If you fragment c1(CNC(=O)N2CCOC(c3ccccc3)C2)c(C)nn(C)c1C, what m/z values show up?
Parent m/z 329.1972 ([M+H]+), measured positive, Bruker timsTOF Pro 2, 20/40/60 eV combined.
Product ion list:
109.0397 59 C5H5N2O+
109.0764 76 C6H9N2+
111.0919 552 C6H11N2+
123.0921 999 C7H11N2+
166.0983 585 C8H12N3O+
190.0868 46 C11H12NO2+
329.1976 474 C18H25N4O2+
CCS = 186.1
